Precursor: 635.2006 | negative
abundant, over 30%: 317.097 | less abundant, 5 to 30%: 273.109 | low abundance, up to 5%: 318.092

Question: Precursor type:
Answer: [2M-H]-
Question: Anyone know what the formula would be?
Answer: C16H18N2O3S
Question: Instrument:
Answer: Bruker timsTOF Pro 2
Question: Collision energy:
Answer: 20 eV
Question: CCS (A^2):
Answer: 252.2
